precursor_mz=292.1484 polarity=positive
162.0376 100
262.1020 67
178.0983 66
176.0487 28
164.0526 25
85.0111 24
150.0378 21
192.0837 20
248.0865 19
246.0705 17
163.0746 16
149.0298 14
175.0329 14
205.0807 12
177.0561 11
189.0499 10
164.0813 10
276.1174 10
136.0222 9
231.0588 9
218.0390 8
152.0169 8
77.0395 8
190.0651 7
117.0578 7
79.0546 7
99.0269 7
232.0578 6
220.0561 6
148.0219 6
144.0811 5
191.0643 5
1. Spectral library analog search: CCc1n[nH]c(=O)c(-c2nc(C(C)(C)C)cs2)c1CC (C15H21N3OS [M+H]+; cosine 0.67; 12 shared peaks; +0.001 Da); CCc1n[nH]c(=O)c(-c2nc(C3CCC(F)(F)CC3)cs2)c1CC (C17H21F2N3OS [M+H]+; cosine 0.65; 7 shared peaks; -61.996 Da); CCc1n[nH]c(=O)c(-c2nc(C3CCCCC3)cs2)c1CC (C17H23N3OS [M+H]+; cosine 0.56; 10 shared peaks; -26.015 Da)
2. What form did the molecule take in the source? [M+H]+
3. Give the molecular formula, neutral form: C15H21N3OS
4. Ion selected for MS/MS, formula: C15H22N3OS+
5. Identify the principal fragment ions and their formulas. 276.1174 C14H18N3OS+, 262.1020 C13H16N3OS+, 248.0865 C12H14N3OS+, 231.0588 C12H11N2OS+, 220.0561 C10H10N3OS+
6. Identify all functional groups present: thiazole
7. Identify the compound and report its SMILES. CCc1n[nH]c(=O)c(-c2nc(C(C)CC)cs2)c1CC
8. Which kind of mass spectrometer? Bruker timsTOF Pro 2
9. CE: 60 eV
10. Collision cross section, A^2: 166.1
